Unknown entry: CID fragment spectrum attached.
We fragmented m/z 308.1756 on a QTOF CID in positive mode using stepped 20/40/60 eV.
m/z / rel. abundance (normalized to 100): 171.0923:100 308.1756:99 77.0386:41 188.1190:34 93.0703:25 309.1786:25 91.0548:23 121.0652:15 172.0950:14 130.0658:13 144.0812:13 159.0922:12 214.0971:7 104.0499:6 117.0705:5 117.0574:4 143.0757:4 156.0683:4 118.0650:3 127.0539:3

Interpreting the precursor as [M+H-NH3]+ gives M = 308.1756 + 16.0193, i.e. 324.1949 Da.
Formula: C19H24N4O, -0.4 ppm, RDBE 10 (one of 23 candidates at 10 ppm).
Identify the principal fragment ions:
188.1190 C11H14N3+, loss of C8H8O
171.0923 C11H11N2+, loss of C8H11NO
93.0703 C7H9+, loss of C12H13N3O
91.0548 C7H7+, loss of C12H15N3O
77.0386 C6H5+, loss of C13H17N3O; phenyl
Which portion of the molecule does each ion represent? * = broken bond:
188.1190 *NCCc1ccnn1-c1ccccc1
171.0923 *CCc1ccnn1-c1ccccc1
93.0703 *C1CC2CC(*)C2C1
91.0548 *C1CC2CC(*)C2C1
Record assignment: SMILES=NC1CC2CC(C(=O)NCCc3ccnn3-c3ccccc3)CC12; formula=C19H24N4O
